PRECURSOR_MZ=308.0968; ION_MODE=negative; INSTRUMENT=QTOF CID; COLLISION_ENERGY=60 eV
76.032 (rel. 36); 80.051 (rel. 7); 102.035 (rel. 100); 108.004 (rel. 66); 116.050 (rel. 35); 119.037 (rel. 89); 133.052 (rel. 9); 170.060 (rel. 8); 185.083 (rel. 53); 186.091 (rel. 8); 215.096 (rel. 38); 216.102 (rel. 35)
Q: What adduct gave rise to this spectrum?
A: [M-H]-
Q: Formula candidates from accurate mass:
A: C15H19NO4S (+1.9 ppm), C17H21Cl2N (-3.3 ppm), C11H18F2N3O3P (-4.2 ppm), C13H22ClFNO2P (-6.5 ppm); 42 CHNOPSFCl formulas within 10 ppm
Q: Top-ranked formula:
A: C15H19NO4S
Q: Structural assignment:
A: c1cc(C(=O)O)ccc1C(=O)NCC1(SC)CCOCC1
